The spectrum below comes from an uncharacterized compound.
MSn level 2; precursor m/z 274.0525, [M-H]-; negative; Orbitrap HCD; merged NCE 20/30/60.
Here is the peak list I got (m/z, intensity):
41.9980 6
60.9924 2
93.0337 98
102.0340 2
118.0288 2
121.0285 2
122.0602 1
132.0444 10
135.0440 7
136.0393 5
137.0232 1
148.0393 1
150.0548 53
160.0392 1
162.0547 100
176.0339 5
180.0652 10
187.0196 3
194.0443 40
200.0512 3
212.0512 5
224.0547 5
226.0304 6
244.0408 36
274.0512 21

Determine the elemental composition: C11H11F2NO5. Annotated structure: O(c1ccccc1C(=O)NC(CO)C(=O)O)C(F)F.
